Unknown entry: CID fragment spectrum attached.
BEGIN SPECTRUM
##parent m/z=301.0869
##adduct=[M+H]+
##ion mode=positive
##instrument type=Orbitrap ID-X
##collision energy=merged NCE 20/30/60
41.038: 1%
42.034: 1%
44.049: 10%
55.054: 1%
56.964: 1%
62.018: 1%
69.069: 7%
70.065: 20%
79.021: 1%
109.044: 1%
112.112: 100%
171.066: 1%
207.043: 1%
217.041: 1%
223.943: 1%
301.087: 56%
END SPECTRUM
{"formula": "C14H18Cl2N2O", "groups": "amide; tertiary amine; benzene ring; piperidine; aryl chloride", "smiles": "CC1CCN(CC(=O)Nc2cc(Cl)ccc2Cl)CC1"}
